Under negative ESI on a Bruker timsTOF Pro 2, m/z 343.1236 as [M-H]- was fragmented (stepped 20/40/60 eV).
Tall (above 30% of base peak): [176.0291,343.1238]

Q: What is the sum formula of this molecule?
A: C17H20N4O2S
Q: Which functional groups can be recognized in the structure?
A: urea; benzene ring
Q: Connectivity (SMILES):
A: O=C(Nc1nnc(-c2ccccc2)s1)NC1(C2CCCCO2)CC1
